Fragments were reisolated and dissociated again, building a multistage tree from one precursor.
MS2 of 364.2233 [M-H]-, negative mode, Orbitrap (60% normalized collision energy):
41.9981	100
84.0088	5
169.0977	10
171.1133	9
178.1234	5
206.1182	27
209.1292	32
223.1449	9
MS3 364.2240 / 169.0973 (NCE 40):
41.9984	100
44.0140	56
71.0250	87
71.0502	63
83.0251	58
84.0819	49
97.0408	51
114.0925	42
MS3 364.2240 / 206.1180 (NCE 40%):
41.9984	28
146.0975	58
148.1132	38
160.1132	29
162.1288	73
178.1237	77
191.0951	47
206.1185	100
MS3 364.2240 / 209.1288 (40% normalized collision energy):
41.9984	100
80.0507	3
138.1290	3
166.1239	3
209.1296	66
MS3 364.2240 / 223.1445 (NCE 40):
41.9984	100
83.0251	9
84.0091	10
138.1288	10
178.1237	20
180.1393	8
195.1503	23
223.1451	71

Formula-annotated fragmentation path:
C19H30N3O4-, minus C11H17NO2 gives C8H13N2O2-
C19H30N3O4-, minus C7H14N2O2 gives C12H16NO2-
C19H30N3O4-, minus C8H13NO2 gives C11H17N2O2-
C19H30N3O4-, minus C7H11NO2 gives C12H19N2O2-
Give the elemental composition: C19H31N3O4. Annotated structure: C1C(C)(C)CC(C)CC12NC(=O)N(CC(=O)NC(C)(CO)C1CC1)C2=O.
